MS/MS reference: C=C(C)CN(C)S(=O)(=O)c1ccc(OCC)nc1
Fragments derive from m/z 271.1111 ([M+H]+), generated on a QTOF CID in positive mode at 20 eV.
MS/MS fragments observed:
- MINOR (0-5%): 187.017 [C6H7N2O3S+]
- INTERMEDIATE (5-30%): 84.081 [C5H10N+] 160.007 [C5H6NO3S+]
- DOMINANT (30-100%): 243.081 [C10H15N2O3S+] 271.112 [C12H19N2O3S+]
